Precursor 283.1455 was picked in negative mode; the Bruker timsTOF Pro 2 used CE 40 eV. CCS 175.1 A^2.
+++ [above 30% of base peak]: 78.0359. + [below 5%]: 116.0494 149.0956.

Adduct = [M-H]-
Candidate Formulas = C17H20N2O2 (+1.1 ppm), C7H18F2N8O2 (+2.5 ppm), C13H26ClFO3 (-9.4 ppm); 24 CHNOPSFCl formulas within 10 ppm
Formula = C17H20N2O2
Fragments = 78.0359 C5H4N-
Name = N-({3-[(propan-2-yloxy)methyl]phenyl}methyl)pyridine-4-carboxamide
Smiles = CC(C)OCc1cccc(CNC(=O)c2ccncc2)c1
